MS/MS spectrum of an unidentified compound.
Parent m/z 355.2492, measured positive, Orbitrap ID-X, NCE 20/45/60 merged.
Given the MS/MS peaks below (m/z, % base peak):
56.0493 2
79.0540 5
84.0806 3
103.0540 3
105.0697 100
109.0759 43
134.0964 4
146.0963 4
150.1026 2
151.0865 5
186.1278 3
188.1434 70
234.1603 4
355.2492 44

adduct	[M+H]+
fragments	188.1434 C13H18N+, 151.0865 C8H11N2O+, 109.0759 C6H9N2+, 105.0697 C8H9+, 79.0540 C6H7+
diagnostic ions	84.0806 = tetrahydropyridinium (piperidine type)
formula	C21H30N4O
smiles	Cc1c(CCC(=O)NC2CCN(CCc3ccccc3)CC2)cnn1C
